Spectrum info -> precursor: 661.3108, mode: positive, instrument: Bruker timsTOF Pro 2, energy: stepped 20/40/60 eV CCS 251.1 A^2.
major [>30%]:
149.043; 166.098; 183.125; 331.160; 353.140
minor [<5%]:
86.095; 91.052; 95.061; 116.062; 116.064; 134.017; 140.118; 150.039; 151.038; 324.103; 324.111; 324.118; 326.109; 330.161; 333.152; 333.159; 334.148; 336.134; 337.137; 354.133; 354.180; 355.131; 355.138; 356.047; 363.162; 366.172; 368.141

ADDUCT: [2M+H]+
FORMULA: C17H22N4OS
PRECURSOR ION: C34H45N8O2S2+
FRAGMENTS: 331.160 C17H23N4OS+, 183.125 C8H15N4O+, 166.098 C8H12N3O+, 149.043 C9H9S+
SMILES: Cc1[nH]ncc1CCCNC(=O)NC1CCSc2ccccc21
NAME: 1-(3,4-dihydro-2H-1-benzothiopyran-4-yl)-3-[3-(5-methyl-1H-pyrazol-4-yl)propyl]urea
